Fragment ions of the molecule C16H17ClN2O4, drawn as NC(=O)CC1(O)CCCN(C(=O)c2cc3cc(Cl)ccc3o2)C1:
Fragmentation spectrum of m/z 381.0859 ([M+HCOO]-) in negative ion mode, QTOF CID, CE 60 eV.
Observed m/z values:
S [above 30% of base peak] at m/z 84.044 [C4H6NO-],150.995 [C8H4ClO-].
M [5-30%] at m/z 96.044 [C5H6NO-],136.043,162.995 [C9H4ClO-],258.034 [C14H9ClNO2-].
Collision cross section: 185.7
